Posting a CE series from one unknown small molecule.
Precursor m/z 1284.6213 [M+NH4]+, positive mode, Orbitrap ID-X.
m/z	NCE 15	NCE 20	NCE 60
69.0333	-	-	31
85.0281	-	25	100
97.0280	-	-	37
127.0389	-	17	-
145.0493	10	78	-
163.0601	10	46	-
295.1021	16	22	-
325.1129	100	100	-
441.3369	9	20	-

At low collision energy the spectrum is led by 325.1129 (C12H21O10+); at high energy, 85.0281 (C4H5O2+) takes over.
1. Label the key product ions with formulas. 325.1129 C12H21O10+; 295.1021 C11H19O9+; 163.0601 C6H11O5+; 145.0493 C6H9O4+; 127.0389 C6H7O3+; 97.0280 C5H5O2+; 85.0281 C4H5O2+; 69.0333 C4H5O+
2. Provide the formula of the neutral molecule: C59H94O29
3. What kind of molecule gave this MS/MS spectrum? Lipids and lipid-like molecules > Prenol lipids > Terpene glycosides
4. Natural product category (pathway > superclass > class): Terpenoids / Triterpenoids / Oleanane triterpenoids
5. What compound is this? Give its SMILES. CC1(C)CCC2(C(=O)OC3OC(COC4OC(CO)C(O)C(O)C4OC4OC(CO)C(O)C(O)C4O)C(O)C(OC4OC(CO)C(O)C(O)C4O)C3O)CCC3(C)C(=CCC4C5(C)CCC(OC6OCC(O)C(O)C6O)C(C)(C(=O)O)C5CCC43C)C2C1
